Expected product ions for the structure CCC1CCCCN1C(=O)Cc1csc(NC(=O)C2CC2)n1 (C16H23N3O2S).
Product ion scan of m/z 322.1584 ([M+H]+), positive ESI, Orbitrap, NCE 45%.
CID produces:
       mz   rel_int
-------------------
   55.054      0.11
   69.033      0.25
   69.070      0.02
   97.101      0.09
  112.112      0.03
  113.017      0.13
  114.128      1.00
  115.032      0.04
  140.107      0.36
  141.011      0.04
  181.043      0.36
  254.132      0.62
  322.158      0.04
